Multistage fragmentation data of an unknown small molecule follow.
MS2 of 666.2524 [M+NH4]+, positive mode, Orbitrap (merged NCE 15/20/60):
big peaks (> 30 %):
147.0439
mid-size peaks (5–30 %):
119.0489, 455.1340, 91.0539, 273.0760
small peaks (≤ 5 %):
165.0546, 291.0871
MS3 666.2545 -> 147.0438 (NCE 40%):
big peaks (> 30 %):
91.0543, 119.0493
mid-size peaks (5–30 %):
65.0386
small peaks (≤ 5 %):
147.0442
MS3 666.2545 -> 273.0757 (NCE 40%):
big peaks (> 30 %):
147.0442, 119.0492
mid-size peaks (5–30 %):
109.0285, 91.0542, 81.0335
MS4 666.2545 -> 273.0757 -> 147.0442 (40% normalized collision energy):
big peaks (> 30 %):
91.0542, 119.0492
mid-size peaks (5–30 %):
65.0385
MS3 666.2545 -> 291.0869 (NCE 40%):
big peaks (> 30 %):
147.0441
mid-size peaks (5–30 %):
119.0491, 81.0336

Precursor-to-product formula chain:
C35H40NO12+ -(C26H33NO10)-> C9H7O2+
C35H40NO12+ -(C20H27NO7)-> C15H13O5+ -(C6H6O3)-> C9H7O2+
C35H40NO12+ -(C20H25NO6)-> C15H15O6+
1. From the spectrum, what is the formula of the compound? C35H36O12
2. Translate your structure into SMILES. CC1CC(OC2OC(COC(=O)C=Cc3ccc(O)cc3)C(OC(=O)C=Cc3ccc(O)cc3)C(O)C2O)Cc2cc(O)cc(O)c21
3. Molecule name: feroxin B
